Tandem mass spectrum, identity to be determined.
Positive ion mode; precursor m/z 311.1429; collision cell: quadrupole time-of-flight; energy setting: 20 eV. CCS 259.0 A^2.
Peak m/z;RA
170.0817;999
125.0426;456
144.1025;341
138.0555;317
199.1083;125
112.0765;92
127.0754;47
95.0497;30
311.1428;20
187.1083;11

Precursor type [M+H]+; M(neutral) = 311.1429 - 1.0073 = 310.1356 Da.
How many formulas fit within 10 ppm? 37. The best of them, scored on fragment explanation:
C15H22N2O3S +1.6 ppm, 100%
C12H23FN2O4S -2.0 ppm, 87%
C9H23N6O2PS +5.0 ppm, 100%
C8H19FN8O2S +6.6 ppm, 100%
Fragment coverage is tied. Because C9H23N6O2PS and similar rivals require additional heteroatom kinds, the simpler C15H22N2O3S is chosen (+1.6 ppm; RDBE 6).
Formulas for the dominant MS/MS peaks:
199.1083 C9H15N2O3+, loss of C6H8S
170.0817 C8H12NO3+, loss of C7H11NS
144.1025 C7H14NO2+, loss of C8H9NOS
138.0555 C7H8NO2+, loss of C8H15NOS
127.0754 C7H11O2+, loss of C8H12N2OS
125.0426 C7H9S+, loss of C8H14N2O3
112.0765 C6H10NO+, loss of C9H13NO2S
Annotation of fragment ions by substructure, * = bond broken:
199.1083 *CNC(=O)NC1CCC(C(=O)OC)C1
170.0817 *C(=O)NC1CCC(C(=O)OC)C1
144.1025 *NC1CCC(C(=O)OC)C1
138.0555 *C(=O)NC1CCC(C(*)=O)C1
Spectrum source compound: c1cc(CC)sc1CNC(=O)NC1CCC(C(=O)OC)C1, C15H22N2O3S.
